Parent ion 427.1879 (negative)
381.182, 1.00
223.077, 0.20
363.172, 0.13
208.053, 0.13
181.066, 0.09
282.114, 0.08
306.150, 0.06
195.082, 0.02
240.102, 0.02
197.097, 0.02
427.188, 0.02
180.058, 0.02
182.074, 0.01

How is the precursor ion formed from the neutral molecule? [M+HCOO]-. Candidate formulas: C22H26N2O4 (+1.2 ppm), C20H28F2N2OS (+1.7 ppm), C15H23FN8O3 (+5.2 ppm); 73 CHNOPSFCl formulas within 10 ppm. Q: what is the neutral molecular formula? C22H26N2O4. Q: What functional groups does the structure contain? amide, alcohol, methoxy, benzene ring, pyrrolidine. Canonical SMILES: CNC(=O)CC1CN(C(=O)c2cc(OC)ccc2-c2ccccc2C)CC1O. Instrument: Bruker timsTOF Pro 2. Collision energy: stepped 20/40/60 eV. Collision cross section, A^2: 203.5.
